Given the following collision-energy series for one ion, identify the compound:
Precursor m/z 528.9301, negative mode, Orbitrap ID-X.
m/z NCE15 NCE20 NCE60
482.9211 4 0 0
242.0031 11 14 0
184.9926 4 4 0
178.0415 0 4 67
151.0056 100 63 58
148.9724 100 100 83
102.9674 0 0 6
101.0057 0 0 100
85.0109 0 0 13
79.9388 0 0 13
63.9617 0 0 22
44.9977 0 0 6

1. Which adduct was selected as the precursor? [M+HCOO]-
2. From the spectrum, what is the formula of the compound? C18H14BrClN2O3S2
3. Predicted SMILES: O=C(N=C1SC2CS(=O)(=O)CC2N1c1ccc(Cl)cc1)c1ccc(Br)cc1
